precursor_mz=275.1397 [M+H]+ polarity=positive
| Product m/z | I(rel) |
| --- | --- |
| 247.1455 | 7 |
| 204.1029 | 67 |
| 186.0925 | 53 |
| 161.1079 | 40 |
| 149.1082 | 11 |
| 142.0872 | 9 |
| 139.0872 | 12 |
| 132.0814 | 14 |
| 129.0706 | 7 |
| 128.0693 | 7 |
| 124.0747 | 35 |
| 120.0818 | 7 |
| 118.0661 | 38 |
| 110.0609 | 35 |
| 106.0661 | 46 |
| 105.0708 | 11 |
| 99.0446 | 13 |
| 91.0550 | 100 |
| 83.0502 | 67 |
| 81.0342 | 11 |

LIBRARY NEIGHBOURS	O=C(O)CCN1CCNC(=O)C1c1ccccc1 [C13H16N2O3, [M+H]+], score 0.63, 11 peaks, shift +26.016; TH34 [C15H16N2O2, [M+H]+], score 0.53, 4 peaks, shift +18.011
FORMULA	C15H18N2O3
FRAGMENTS	204.1029 C12H14NO2+, 91.0550 C7H7+, 83.0502 C5H7O+
NAME	1-[(3-oxo-2-phenylpiperazin-1-yl)methyl]cyclopropane-1-carboxylic acid
SMILES	C1CNC(=O)C(c2ccccc2)N1CC1(C(=O)O)CC1
INSTRUMENT	Bruker timsTOF Pro 2
COLLISION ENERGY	40 eV
CCS	162.1
